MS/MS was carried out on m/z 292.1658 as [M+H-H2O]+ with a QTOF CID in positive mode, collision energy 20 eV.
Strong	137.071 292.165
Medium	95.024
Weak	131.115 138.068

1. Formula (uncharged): C15H23N3O4
2. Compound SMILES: C1COCCC1(CNC(=O)c1ccn(C(C)C)n1)CC(=O)O
